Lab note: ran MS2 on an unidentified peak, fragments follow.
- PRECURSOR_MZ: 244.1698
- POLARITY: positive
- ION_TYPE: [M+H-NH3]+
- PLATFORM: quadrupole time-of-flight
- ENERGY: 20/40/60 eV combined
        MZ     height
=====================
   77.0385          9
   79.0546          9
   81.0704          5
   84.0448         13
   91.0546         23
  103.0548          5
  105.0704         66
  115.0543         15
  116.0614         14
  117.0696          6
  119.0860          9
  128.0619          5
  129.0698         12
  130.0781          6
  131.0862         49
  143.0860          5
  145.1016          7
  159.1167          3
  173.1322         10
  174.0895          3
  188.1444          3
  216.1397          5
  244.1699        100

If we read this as [M+H-NH3]+, the neutral should be 244.1698 + 16.0193 = 260.1891 Da.
Got 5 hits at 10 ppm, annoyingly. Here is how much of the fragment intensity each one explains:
C16H24N2O +0.8 ppm, 99%
C13H25FN2O2 -3.6 ppm, 12%
C9H21FN8 +6.7 ppm, 86%
Of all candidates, C16H24N2O explains the product ions best (+0.8 ppm, RDBE 6).
Main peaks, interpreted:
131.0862 C10H11+, loss of C6H11NO
116.0614 C9H8+, loss of C7H14NO
115.0543 C9H7+, loss of C7H15NO
105.0704 C8H9+, loss of C8H13NO
91.0546 C7H7+, loss of C9H15NO; benzyl/tropylium
Interpreted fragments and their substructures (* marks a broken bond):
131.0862 *CCC(*)c1ccc(C)cc1
116.0614 *CC(*)c1ccc(C)cc1
115.0543 *CC(*)c1ccc(C)cc1
105.0704 *C(*)c1ccc(C)cc1
The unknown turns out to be 3-amino-1-[2-ethyl-3-(4-methylphenyl)pyrrolidin-1-yl]propan-1-one; its formula is C16H24N2O and its SMILES is CCC1C(c2ccc(C)cc2)CCN1C(=O)CCN.
Mirror-image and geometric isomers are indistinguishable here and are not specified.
